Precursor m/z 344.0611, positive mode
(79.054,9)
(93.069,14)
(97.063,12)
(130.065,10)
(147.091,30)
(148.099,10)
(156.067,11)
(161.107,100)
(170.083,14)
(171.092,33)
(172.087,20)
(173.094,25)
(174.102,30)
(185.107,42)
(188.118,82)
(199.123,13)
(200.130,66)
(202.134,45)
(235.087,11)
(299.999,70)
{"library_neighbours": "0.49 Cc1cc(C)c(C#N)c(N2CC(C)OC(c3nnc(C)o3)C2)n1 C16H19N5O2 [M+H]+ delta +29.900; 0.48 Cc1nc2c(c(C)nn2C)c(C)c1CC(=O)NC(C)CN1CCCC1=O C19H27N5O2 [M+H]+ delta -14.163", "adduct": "[M+H]+", "formula": "C13H18IN3", "fragments": "299.999 C10H11IN3+, 202.134 C12H16N3+, 200.130 C13H16N2+, 199.123 C13H15N2+, 188.118 C11H14N3+, 185.107 C12H13N2+, 171.092 C11H11N2+, 170.083 C11H10N2+", "smiles": "CCC(CC)c1cc(C)nc2c(I)c(C)nn12", "instrument": "Orbitrap ID-X", "collision_energy": "60% (normalized)"}
